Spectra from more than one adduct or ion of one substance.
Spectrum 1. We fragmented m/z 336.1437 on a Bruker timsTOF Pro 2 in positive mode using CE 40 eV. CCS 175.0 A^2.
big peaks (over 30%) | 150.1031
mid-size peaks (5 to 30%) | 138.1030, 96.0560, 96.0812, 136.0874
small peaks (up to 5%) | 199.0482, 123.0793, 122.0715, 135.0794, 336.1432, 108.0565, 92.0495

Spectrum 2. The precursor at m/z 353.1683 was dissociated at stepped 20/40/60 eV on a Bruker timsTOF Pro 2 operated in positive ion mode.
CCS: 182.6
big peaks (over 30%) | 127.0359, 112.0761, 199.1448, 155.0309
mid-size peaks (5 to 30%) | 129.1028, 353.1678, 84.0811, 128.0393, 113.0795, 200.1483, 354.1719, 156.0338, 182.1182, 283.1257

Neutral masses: 335.1364 from 336.1437 as [M+H]+, 335.1345 from 353.1683 as [M+NH4]+.
{"formula": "C16H16F3N5", "fragments": "from the [M+H]+ precursor, 199.0482 C9H6F3N2+, 150.1031 C8H12N3+, 138.1030 C7H12N3+, 136.0874 C7H10N3+, 96.0560 C4H6N3+", "smiles": "N#Cc1cc(C(F)(F)F)ccc1NCc1nnc2n1CCCCC2"}
